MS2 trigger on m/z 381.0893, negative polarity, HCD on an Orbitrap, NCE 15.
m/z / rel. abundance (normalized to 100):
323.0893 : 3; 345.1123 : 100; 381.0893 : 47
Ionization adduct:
[M+Cl]-
Which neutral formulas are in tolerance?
C10H18F4N6OS (0.0 ppm), C17H19ClN4O2 (+0.7 ppm), C13H28FO3PS2 (-0.7 ppm), C23H19FS (+2.2 ppm), C11H19F4N4O2P (+5.0 ppm); 42 CHNOPSFCl formulas within 5 ppm
Molecular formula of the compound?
C17H19ClN4O2
Main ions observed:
345.1123 C17H18ClN4O2-
Canonical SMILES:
Cc1nccc(NC2COCCC2NC(=O)c2ccc(Cl)cc2)n1
